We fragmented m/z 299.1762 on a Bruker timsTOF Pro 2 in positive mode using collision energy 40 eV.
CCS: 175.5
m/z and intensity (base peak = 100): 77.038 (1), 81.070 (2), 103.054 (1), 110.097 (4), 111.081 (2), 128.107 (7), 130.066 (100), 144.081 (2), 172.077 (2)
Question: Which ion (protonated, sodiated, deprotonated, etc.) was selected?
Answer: [M+H]+
Question: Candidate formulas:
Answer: C9H24FN6O2P (+2.3 ppm), C18H22N2O2 (+2.7 ppm), C15H26ClF3 (+4.7 ppm); 23 CHNOPSFCl formulas within 10 ppm
Question: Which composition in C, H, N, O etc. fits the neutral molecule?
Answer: C18H22N2O2
Question: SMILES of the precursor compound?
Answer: C1C(C2CCOC2)CN1C(=O)CCc1ccc2[nH]ccc2c1
